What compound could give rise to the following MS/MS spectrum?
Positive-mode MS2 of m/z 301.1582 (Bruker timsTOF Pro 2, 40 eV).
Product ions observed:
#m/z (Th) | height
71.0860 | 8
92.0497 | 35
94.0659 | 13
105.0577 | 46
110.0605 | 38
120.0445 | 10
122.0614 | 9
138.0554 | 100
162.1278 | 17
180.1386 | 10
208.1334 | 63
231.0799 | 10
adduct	[M+H]+
formula	C14H24N2O3S
smiles	COc1cc(NCC(C)(C)C)ccc1S(=O)(=O)N(C)C
name	4-[(2,2-dimethylpropyl)amino]-2-methoxy-N,N-dimethylbenzene-1-sulfonamide
